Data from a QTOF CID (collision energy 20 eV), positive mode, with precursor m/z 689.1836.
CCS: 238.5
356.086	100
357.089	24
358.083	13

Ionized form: [2M+Na]+
Formula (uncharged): C16H19N3OS2
Unsaturation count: 9
